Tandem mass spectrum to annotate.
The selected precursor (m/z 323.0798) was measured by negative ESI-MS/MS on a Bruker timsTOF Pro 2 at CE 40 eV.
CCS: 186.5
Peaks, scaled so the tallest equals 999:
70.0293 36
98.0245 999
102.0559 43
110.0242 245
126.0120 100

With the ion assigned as [M-H]-, the free molecule has mass 323.0798 + 1.0073 = 324.0871.
Elemental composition C15H17ClN2O4 (-1.9 ppm, RDBE 8), picked from 74 formulas within 10 ppm.
Fragment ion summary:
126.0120 C6H5ClN-, loss of C9H11NO4
110.0242 C5H4NO2-, loss of C10H12ClNO2
102.0559 C4H8NO2-, loss of C11H8ClNO2
98.0245 C4H4NO2-, loss of C11H12ClNO2
70.0293 C3H4NO-, loss of C12H12ClNO3
Cleavage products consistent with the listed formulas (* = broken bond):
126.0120 *N(*)c1ccccc1Cl
110.0242 *C(=O)C1CC(=O)N(*)C1
102.0559 *NCC(C)C(=O)O
Assigned: 3-{[1-(2-chlorophenyl)-5-oxopyrrolidin-3-yl]formamido}-2-methylpropanoic acid / C15H17ClN2O4 / CC(CNC(=O)C1CC(=O)N(c2ccccc2Cl)C1)C(=O)O
